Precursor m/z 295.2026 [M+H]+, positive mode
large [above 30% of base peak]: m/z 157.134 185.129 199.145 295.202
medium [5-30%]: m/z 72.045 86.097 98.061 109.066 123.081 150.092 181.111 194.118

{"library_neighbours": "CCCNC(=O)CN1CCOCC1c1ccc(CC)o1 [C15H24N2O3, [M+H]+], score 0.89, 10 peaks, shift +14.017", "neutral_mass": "294.1943", "formula": "C16H26N2O3", "name": "2-[3-(5-ethylfuran-2-yl)morpholin-4-yl]-N-(2-methylpropyl)acetamide", "smiles": "CCc1ccc(C2COCCN2CC(=O)NCC(C)C)o1", "instrument": "Bruker timsTOF Pro 2", "collision_energy": "stepped 20/40/60 eV", "ccs": "172.4"}
